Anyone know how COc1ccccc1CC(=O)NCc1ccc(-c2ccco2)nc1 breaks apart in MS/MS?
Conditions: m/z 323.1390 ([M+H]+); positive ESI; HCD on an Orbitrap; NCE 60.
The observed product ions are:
158.0600 100 C10H8NO+
201.0661 39 C11H9N2O2+
173.0712 32 C10H9N2O+
148.0392 29 C8H6NO2+
121.0645 19 C8H9O+
55.0176 16 C3H3O+
175.0868 10 C10H11N2O+
130.0649 10 C9H8N+
91.0539 10 C7H7+
131.0491 9 C9H7O+
95.0488 6 C6H7O+
134.0959 6 C9H12N+
159.0679 5 C10H9NO+
105.0696 5 C8H9+
93.0695 5 C7H9+
103.0539 4 C8H7+
